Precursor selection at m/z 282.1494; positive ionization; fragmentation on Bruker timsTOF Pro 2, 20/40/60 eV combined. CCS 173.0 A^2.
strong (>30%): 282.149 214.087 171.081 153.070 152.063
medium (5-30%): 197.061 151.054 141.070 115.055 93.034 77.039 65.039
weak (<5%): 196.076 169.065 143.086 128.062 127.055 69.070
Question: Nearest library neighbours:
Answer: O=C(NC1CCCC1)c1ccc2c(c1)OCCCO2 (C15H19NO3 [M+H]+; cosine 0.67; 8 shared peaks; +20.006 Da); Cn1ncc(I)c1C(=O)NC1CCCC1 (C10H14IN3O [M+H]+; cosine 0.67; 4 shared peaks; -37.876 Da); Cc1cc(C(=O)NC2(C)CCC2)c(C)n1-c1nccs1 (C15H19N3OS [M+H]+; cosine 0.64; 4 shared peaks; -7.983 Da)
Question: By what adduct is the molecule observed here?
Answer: [M+H]+
Question: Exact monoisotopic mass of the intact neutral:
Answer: 281.1416
Question: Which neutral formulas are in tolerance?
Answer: C12H25Cl2N3 (-1.5 ppm), C18H19NO2 (+1.9 ppm), C13H19F4NO (+6.6 ppm), C12H24ClNO4 (+9.7 ppm); 17 CHNOPSFCl formulas within 10 ppm
Question: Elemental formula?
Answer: C18H19NO2
Question: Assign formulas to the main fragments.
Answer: 214.087 C13H12NO2+, 197.061 C13H9O2+, 171.081 C12H11O+, 153.070 C12H9+, 152.063 C12H8+, 141.070 C11H9+, 93.034 C6H5O+, 77.039 C6H5+
Question: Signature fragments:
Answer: 77.039 = phenyl
Question: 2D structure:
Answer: c1(Oc2ccccc2)cccc(C(=O)NC2CCCC2)c1
Question: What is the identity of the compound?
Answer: N-cyclopentyl-3-phenoxybenzamide
